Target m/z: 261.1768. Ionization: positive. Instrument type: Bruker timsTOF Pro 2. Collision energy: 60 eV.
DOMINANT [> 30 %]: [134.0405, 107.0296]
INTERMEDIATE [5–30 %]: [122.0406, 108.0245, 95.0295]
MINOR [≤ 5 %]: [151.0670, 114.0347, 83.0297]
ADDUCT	[M+H]+
NEUTRAL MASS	260.1689
PRECURSOR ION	C16H22FN2+
FRAGMENTS	151.0670 C8H8FN2+, 134.0405 C8H5FN+, 122.0406 C7H5FN+, 114.0347 C8H4N+, 107.0296 C7H4F+, 95.0295 C6H4F+
FORMULA	C16H21FN2
RDBE	7
GROUPS	secondary amine, nitrile, benzene ring, aryl fluoride, long alkyl chain
SMILES	N#Cc1ccc(F)c(CNC2CCCCCCC2)c1
